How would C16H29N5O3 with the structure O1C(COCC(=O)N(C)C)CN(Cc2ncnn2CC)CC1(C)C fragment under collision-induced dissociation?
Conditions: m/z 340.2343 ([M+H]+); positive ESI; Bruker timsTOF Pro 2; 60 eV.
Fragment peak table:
strong (>30%): 98.0967 [C6H12N+] 140.1079 [C8H14NO+]
medium (5-30%): 82.0654 [C5H8N+] 84.0810 [C5H10N+] 86.0606 [C4H8NO+] 96.0811 [C6H10N+] 110.0718 [C5H8N3+]
weak (<5%): 82.0404 [C3H4N3+]
